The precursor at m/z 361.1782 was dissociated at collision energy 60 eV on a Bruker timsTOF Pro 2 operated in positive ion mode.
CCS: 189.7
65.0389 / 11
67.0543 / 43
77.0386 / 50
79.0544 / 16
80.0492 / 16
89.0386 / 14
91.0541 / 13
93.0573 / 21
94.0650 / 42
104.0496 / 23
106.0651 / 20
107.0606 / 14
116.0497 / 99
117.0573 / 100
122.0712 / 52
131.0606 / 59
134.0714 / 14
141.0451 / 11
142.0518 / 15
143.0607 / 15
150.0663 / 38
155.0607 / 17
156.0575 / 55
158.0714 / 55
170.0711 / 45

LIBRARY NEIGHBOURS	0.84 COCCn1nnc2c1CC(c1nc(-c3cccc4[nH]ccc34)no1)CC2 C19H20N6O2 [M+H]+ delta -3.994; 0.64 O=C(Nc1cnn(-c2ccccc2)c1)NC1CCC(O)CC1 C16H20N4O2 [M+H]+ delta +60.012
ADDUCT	[M+H]+
FORMULA	C20H20N6O
PRECURSOR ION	C20H21N6O+
FRAGMENTS	131.0606 C8H7N2+; 117.0573 C8H7N+; 116.0497 C8H6N+
DIAGNOSTIC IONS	77.0386 = phenyl
GROUPS	benzene ring; indole
SMILES	c1cc(-c2noc(C3CCc4nnn(C5CCC5)c4C3)n2)c2cc[nH]c2c1
